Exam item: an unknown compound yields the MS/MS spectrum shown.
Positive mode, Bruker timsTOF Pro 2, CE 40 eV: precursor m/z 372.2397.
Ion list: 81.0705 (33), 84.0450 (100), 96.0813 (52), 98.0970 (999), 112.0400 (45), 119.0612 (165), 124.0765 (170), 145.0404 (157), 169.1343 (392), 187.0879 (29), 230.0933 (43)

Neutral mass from [M+H]+: 372.2397 - 1.0073 = 371.2324 Da.
10 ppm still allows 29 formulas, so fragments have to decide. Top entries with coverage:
C20H29N5O2 +0.8 ppm, 100%
C17H30FN5O3 -2.3 ppm, 100%
C18H34N3O3P -3.7 ppm, 93%
Parsimony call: C20H29N5O2 (+0.8 ppm, RDBE 9) beats C17H30FN5O3, which covers the fragments equally but needs more heteroatom kinds.
Breaking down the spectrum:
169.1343 C9H17N2O+, loss of C11H13N3O
145.0404 C8H5N2O+, loss of C12H25N3O
124.0765 C7H10NO+, loss of C13H20N4O
119.0612 C7H7N2+, loss of C13H23N3O2
98.0970 C6H12N+, loss of C14H18N4O2
Note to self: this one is c1ccccc1-c1noc(C(C)CNC(=O)N2CCC(CN(C)C)CC2)n1, C20H29N5O2.
Similar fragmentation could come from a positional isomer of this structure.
